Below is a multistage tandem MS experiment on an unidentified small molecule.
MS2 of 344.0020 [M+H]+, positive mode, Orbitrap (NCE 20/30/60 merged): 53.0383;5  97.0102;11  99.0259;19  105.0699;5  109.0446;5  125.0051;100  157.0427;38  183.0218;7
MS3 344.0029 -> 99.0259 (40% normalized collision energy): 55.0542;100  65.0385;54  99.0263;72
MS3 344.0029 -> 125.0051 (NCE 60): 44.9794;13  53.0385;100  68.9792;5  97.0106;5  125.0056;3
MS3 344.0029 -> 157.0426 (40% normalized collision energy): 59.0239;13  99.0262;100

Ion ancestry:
C13H12Cl2N3O2S+ -(C8H5Cl2N3O2)-> C5H7S+
C13H12Cl2N3O2S+ -(C7H7Cl2N3O)-> C6H5OS+
C13H12Cl2N3O2S+ -(C7H3Cl2NO)-> C6H9N2OS+
formula: C13H11Cl2N3O2S
smiles: Cc1ccsc1C(=O)NNC(=O)Nc1ccc(Cl)c(Cl)c1
